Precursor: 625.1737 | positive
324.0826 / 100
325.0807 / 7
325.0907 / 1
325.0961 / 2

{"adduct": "[2M+Na]+", "formula": "C14H14F3NO3", "precursor_ion": "C28H28F6N2NaO6+", "instrument": "Bruker timsTOF Pro 2", "collision_energy": "stepped 20/40/60 eV", "ccs": "238.1"}
